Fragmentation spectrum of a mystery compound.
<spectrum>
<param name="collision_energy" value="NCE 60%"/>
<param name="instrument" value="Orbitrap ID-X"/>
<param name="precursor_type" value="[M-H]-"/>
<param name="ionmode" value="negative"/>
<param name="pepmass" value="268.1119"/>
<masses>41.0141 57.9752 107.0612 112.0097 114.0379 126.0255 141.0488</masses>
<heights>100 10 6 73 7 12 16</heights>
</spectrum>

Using [M-H]-, the arithmetic 268.1119 + 1.0073 gives 269.1192 Da for M.
Mass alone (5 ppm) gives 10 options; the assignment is C12H19N3O2S, error -2.3 ppm, RDBE 5.
Consistent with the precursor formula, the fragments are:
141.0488 C6H9N2S-, loss of C6H9NO2
126.0255 C5H6N2S-, loss of C7H12NO2
114.0379 C5H8NS-, loss of C7H10N2O2
112.0097 C4H4N2S-, loss of C8H14NO2
107.0612 C6H7N2-, loss of C6H11NO2S
41.0141 CHN2-, loss of C11H17NO2S
Solution: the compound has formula C12H19N3O2S and SMILES CCc1nc(NC(=O)NCC2CCCO2)sc1C.
